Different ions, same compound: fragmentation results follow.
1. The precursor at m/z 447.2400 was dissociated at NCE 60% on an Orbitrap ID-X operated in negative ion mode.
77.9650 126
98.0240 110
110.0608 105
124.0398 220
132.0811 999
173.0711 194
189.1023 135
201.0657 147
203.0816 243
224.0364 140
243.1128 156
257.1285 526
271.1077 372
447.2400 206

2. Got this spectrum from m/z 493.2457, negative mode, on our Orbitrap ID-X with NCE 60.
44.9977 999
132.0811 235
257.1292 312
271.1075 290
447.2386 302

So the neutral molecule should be 448.2473 from 447.2400 as [M-H]-; 448.2475 from 493.2457 as [M+HCOO]-.
Composition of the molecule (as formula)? C26H32N4O3
Assigned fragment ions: from the [M+HCOO]- precursor, 447.2386 C26H31N4O3-, 271.1075 C15H15N2O3-, 257.1292 C15H17N2O2-
Please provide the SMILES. Cc1cccc(N2CCN(C(=O)C3CC(=O)N(c4cccc(NC(=O)C(C)C)c4)C3)CC2)c1
Exam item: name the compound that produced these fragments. 2-METHYL-N-(3-{4-[4-(3-METHYLPHENYL)PIPERAZINE-1-CARBONYL]-2-OXOPYRROLIDIN-1-YL}PHENYL)PROPANAMIDE
